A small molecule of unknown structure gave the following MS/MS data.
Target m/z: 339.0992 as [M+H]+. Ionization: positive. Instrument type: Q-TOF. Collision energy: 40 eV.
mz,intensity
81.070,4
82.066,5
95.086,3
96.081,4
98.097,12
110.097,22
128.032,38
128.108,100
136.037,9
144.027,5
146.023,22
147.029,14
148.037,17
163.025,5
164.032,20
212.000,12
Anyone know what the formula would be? C13H17F3N2O3S. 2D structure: C(O)C1C(C)CCCN1S(=O)(=O)c1ccc(C(F)(F)F)nc1.
